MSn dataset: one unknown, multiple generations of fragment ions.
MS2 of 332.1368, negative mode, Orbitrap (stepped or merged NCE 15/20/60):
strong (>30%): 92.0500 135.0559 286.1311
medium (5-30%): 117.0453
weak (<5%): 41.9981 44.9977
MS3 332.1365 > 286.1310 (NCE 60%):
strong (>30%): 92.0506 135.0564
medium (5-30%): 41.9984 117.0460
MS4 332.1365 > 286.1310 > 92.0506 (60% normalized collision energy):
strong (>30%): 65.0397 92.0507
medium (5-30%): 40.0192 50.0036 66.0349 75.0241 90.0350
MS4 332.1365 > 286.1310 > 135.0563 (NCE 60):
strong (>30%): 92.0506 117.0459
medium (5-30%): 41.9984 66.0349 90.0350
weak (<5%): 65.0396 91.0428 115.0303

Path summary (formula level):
C15H18N5O4- -(CH2O2)-> C14H16N5O2- -(C8H10N4O2)-> C6H6N-
C15H18N5O4- -(CH2O2)-> C14H16N5O2- -(C7H9N3O)-> C7H7N2O-
{"adduct": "[M+HCOO]-", "formula": "C14H17N5O2", "smiles": "Cc1cc(CNC(=O)Nc2ccc(C(N)=O)cc2)n(C)n1"}
